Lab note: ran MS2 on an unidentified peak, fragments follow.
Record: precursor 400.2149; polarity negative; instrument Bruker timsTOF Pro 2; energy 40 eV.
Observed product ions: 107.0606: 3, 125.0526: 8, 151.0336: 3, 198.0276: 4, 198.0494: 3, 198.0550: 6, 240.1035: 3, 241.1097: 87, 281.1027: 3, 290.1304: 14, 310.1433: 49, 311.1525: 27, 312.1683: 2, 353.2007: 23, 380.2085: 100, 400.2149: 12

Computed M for [M-H]-: 400.2149 + 1.0073 = 401.2222
Formula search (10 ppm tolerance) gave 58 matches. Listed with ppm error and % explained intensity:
C16H29ClFN9 +0.8 ppm, 99%
C21H28FN5O2 -1.3 ppm, 98%
C16H31F4N5S -3.6 ppm, 94%
Tied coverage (C21H28FN5O2 / C16H29ClFN9). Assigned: C21H28FN5O2 | -1.3 ppm | RDBE 10
Fragment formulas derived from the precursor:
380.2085 C21H26N5O2-, loss of hydrogen fluoride (FH)
353.2007 C20H25N4O2-, loss of CH2FN
311.1525 C17H19N4O2-, loss of C4H8FN
310.1433 C17H18N4O2-, loss of C4H9FN
241.1097 C13H13N4O-, loss of C8H14FNO
Matched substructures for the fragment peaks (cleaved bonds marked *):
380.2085 *c1ccc(NC(=O)CN2CCCCC2C)cc1NC(=O)c1cnn(CCC)c1
241.1097 *Nc1ccc(*)c(NC(=O)c2cnn(CCC)c2)c1
Identity: N-{2-fluoro-5-[2-(2-methylpiperidin-1-yl)acetamido]phenyl}-1-propyl-1H-pyrazole-4-carboxamide, C21H28FN5O2, structure CCCn1cc(C(=O)Nc2cc(NC(=O)CN3CCCCC3C)ccc2F)cn1.
